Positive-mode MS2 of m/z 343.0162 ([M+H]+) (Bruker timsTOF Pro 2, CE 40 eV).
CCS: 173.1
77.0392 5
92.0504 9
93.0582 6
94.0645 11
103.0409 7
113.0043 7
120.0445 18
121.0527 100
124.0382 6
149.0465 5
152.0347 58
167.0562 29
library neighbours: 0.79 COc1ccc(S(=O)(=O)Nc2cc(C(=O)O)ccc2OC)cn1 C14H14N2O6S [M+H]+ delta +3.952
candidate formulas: C13H11ClN2O5S (+3.5 ppm), C10H15Cl2F3O3S (+5.3 ppm), C8H11ClF4N2O4S (+7.3 ppm); 141 CHNOPSFCl formulas within 10 ppm
formula: C13H11ClN2O5S
groups: carboxylic acid; methoxy; aniline nitrogen; sulfonamide; benzene ring; pyridine; aryl chloride
smiles: c1ncc(Cl)cc1S(=O)(=O)Nc1cc(C(=O)O)ccc1OC
